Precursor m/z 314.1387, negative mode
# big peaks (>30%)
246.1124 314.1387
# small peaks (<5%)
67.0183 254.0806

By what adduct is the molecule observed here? [M-H]-. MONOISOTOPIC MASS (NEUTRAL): 315.1471. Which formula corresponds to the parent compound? C18H21NO4. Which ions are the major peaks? 246.1124 C14H16NO3-. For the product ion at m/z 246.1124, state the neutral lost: C4H4O. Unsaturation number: 9. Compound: propan-2-yl 4-(furan-2-yl)-2-methyl-5-oxo-1,4,5,6,7,8-hexahydroquinoline-3-carboxylate. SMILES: CC1=C(C(=O)OC(C)C)C(c2ccco2)C2=C(CCCC2=O)N1. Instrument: Orbitrap ID-X. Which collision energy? NCE 20.
